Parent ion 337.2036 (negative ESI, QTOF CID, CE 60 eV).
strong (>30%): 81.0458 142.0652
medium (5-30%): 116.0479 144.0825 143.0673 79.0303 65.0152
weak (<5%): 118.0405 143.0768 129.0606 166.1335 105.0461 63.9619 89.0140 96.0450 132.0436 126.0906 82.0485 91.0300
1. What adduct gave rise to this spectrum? [M-H]-
2. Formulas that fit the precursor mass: C20H26N4O (+0.6 ppm), C10H27FN10S (-4.8 ppm), C16H34O5S (-5.4 ppm), C15H32FN2O3P (-7.6 ppm); 25 CHNOPSFCl formulas within 10 ppm
3. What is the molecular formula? C20H26N4O
4. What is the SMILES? Cn1cc(C(NC(=O)CCc2c[nH]c3ccccc23)C(C)(C)C)cn1
